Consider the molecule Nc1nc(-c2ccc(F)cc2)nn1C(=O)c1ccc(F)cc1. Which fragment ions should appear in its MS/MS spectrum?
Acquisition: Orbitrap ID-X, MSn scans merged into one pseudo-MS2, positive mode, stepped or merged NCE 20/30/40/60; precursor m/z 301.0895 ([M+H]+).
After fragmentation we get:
301.0889=9,123.0351=60,123.0238=100,113.0396=42,95.0291=15,93.0334=2,75.0229=88,74.0150=17,69.0134=2,65.0385=3,53.0022=3,51.0229=3
